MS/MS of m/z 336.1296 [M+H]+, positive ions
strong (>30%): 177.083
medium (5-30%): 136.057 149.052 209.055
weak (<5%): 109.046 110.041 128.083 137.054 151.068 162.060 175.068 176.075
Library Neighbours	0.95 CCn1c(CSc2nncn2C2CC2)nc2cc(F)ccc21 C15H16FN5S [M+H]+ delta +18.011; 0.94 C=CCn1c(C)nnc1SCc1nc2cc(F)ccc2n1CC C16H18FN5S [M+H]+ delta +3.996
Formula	C15H18FN5OS
Fragments	209.055 C10H10FN2S+; 177.083 C10H10FN2+; 149.052 C8H6FN2+
Diagnostic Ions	109.046 = fluorobenzyl
Rdbe	9
Smiles	CCn1c(CSc2nncn2CCOC)nc2cc(F)ccc21
Name	1-ethyl-5-fluoro-2-({[4-(2-methoxyethyl)-4H-1,2,4-triazol-3-yl]sulfanyl}methyl)-1H-1,3-benzodiazole
Instrument	Bruker timsTOF Pro 2
Collision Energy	40 eV
Ccs	177.0
